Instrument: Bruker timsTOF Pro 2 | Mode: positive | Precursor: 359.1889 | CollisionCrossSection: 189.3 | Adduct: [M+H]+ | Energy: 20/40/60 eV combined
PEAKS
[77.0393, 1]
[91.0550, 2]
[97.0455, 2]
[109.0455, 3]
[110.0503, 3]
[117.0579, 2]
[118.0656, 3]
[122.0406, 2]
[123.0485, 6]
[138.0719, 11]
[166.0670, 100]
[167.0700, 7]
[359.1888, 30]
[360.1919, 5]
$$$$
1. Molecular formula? C19H23FN4O2
2. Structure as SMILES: CN(C)c1ccc(C(=O)NCc2cccc(N3CCOCC3)n2)cc1F
